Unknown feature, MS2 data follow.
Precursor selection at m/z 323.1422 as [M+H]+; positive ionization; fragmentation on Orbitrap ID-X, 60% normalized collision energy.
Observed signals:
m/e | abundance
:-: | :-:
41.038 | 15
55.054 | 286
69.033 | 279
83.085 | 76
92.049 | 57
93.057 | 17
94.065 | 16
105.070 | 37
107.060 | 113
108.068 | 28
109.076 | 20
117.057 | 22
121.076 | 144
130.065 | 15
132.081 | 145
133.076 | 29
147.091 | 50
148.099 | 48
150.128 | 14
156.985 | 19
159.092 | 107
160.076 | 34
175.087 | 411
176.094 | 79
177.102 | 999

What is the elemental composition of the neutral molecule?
C16H22N2O3S
Predicted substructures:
lactam; aniline nitrogen; sulfonamide; benzene ring
Canonical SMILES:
O=C1CCCN1c1ccc(NS(=O)(=O)C2CCCCC2)cc1
